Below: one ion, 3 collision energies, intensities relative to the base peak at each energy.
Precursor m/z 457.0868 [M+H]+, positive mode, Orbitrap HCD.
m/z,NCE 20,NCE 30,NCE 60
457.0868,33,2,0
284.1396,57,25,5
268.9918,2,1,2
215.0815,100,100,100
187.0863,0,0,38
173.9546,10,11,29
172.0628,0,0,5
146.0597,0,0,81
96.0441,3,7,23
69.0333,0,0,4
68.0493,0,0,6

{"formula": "C21H21BrN4O3", "smiles": "COc1cccc(-c2cc(C(=O)N3CCC(Oc4ncccc4Br)C3)n(C)n2)c1"}
